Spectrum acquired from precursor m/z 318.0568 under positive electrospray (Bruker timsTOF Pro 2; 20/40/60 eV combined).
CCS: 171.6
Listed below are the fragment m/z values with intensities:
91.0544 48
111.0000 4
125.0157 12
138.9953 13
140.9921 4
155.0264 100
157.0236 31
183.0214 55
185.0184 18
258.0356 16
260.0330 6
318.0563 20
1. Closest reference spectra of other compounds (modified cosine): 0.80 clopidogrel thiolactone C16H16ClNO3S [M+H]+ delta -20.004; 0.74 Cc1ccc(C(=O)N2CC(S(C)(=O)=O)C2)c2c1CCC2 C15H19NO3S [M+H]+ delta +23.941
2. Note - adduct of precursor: [M+H]+
3. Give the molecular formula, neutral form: C13H16ClNO4S
4. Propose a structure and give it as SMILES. COC(=O)C(c1cccc(Cl)c1)N1CCS(=O)(=O)CC1
